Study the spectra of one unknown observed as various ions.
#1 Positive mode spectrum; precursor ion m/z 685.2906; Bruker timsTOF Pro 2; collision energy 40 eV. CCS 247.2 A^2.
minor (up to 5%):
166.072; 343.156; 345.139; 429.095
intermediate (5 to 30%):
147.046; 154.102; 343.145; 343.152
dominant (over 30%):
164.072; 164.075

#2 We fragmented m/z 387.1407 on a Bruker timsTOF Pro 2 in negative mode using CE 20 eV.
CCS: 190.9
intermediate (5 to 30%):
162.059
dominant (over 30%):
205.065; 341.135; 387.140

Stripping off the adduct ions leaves 342.1417 from 685.2906 as [2M+H]+, 342.1425 from 387.1407 as [M+HCOO]-.
{"formula": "C16H23FN2O3S", "fragments": "from the [2M+H]+ precursor, 164.075 C6H14NO2S+, 154.102 C9H13FN+", "smiles": "CC(Cc1ccc(F)cc1)NC(=O)NCC1CCS(=O)(=O)CC1"}
